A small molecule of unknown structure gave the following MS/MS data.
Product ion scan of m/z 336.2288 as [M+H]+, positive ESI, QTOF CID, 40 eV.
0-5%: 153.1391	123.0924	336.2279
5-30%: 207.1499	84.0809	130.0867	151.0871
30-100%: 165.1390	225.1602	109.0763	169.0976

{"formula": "C18H29N3O3", "smiles": "Cc1nn(CC(C)C)c(C)c1CCC(=O)N1CCCCC1C(=O)O"}
